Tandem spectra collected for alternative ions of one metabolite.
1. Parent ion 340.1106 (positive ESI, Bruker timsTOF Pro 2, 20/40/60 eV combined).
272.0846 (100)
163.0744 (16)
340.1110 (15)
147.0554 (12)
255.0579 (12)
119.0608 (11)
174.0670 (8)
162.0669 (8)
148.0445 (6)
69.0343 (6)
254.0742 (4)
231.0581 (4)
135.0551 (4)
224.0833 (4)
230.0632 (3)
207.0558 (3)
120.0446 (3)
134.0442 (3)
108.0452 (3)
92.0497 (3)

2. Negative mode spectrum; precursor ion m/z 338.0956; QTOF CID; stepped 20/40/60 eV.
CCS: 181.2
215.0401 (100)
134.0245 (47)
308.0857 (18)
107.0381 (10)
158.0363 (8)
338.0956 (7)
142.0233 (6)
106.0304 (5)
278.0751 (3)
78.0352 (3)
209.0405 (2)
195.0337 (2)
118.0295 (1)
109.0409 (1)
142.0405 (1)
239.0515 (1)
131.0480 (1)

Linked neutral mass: 339.1033 from 340.1106 as [M+H]+, 339.1029 from 338.0956 as [M-H]-
Molecular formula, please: C15H15F2N3O4. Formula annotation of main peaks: from the [M-H]- precursor, 308.0857 C14H12F2N3O3-; 158.0363 C8H4N3O-; 134.0245 C7H4NO2-; 107.0381 C6H5NO-; 106.0304 C6H4NO-. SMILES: O=C(Nc1ccc(OCc2noc(C3CC3)n2)cc1)C(F)(F)CO. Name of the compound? N-{4-[(5-cyclopropyl-1,2,4-oxadiazol-3-yl)methoxy]phenyl}-2,2-difluoro-3-hydroxypropanamide.
